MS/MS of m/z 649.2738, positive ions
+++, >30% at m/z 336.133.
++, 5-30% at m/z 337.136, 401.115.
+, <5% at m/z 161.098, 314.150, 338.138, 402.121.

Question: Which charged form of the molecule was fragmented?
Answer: [2M+Na]+
Question: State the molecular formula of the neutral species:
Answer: C17H19N3O3
Question: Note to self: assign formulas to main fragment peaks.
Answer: 336.133 C17H19N3NaO3+
Question: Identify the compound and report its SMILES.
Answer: Cc1ccc(N2CCCC(NC(=O)c3cc(C)on3)C2=O)cc1
Question: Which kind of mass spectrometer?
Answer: Bruker timsTOF Pro 2
Question: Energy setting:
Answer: 20 eV
Question: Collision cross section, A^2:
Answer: 249.6
